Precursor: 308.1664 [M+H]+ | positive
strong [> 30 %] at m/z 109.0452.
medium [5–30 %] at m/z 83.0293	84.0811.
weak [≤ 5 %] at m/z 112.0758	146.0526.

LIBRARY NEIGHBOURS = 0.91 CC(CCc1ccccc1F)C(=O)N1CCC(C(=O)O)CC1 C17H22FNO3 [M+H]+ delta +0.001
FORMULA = C17H22FNO3
DIAGNOSTIC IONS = 109.0452 = fluorobenzyl, 84.0811 = tetrahydropyridinium (piperidine type)
SMILES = CC(CCc1ccccc1F)C(=O)N1CCCC(C(=O)O)C1
INSTRUMENT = Bruker timsTOF Pro 2
COLLISION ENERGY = 60 eV
CCS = 165.3
